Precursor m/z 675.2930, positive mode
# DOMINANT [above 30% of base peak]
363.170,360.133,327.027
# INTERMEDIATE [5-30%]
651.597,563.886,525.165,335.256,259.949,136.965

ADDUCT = [2M+H]+
NEUTRAL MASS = 337.1426
FORMULA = C19H19N3O3
PRECURSOR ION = C38H39N6O6+
INSTRUMENT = Bruker timsTOF Pro 2
COLLISION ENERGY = 60 eV
CCS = 248.9
